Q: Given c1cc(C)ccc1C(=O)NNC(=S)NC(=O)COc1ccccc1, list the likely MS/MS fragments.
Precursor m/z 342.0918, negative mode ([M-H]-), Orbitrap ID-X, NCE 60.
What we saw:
93.034,100 C6H5O-
175.050,72
117.045,64 C7H5N2-
57.975,37 CNS-
159.056,14
41.998,9 CNO-
84.986,5 C2HN2S-
174.066,5
